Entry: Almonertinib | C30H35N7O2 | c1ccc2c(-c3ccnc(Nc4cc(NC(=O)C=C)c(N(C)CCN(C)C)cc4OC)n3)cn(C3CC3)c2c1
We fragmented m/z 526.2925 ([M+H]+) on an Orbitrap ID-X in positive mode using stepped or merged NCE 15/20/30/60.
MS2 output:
strong (>30%): 72.0803
medium (5-30%): 70.0647 526.2922
weak (<5%): 44.0492 56.0491
